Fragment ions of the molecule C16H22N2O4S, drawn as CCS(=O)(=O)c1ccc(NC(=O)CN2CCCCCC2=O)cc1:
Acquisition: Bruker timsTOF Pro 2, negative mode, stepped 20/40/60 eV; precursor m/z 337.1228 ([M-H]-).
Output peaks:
(91.043 0.07) <C6H5N->,(107.038 0.07) <C6H5NO->,(118.030 0.14) <C7H4NO->,(134.025 0.02),(155.005 0.16) <C6H5NO2S->,(181.992 0.03) <C7H4NO3S->,(184.044 0.28) <C8H10NO2S->,(244.123 0.39) <C14H16N2O2->,(337.124 1.00) <C16H21N2O4S->
Collision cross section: 186.7
